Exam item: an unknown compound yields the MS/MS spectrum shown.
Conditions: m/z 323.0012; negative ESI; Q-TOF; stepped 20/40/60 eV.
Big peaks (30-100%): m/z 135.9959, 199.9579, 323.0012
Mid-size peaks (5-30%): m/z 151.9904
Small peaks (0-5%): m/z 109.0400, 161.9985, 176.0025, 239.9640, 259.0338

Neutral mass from [M-H]-: 323.0012 + 1.0073 = 324.0085 Da.
How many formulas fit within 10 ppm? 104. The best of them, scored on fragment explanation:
C12H9ClN4O3S +0.3 ppm, 99%
C9H12N2O7S2 -0.4 ppm, 99%
C11H9N4O4PS +0.8 ppm, 99%
C10H11ClF2N4S2 +0.9 ppm, 99%
C12H7Cl2FN6 -2.6 ppm, 99%
Coverage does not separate C12H9ClN4O3S from C9H12N2O7S2; the formula is C12H9ClN4O3S (+0.3 ppm, RDBE 10).
Diagnostic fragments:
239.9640 C8H3ClN3O2S-, loss of C4H5NO
199.9579 C7H3ClNO2S-, loss of C5H5N3O
135.9959 C7H3ClN-, loss of C5H5N3O3S
Product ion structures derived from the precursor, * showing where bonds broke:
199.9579 *S(=O)(=O)c1ccc(C#N)cc1Cl
135.9959 *c1ccc(C#N)cc1Cl
In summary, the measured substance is c1(C2CC2)nc(NS(=O)(=O)c2ccc(C#N)cc2Cl)no1, of composition C12H9ClN4O3S.
